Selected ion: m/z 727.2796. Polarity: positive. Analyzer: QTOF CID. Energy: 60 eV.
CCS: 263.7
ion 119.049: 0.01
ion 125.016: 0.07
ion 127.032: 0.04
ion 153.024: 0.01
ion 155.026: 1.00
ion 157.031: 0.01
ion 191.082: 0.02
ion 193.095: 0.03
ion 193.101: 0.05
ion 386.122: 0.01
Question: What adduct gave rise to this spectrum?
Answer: [2M+H]+
Question: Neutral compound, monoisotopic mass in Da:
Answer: 363.1350
Question: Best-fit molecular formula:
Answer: C18H22ClN3O3
Question: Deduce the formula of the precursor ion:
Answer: C36H45Cl2N6O6+
Question: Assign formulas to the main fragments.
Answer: 155.026 C8H8ClO+; 127.032 C7H8Cl+; 125.016 C7H6Cl+
Question: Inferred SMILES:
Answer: COc1cccc(Cl)c1CNC(=O)c1nn(C)c2c1CC(C)OC2C
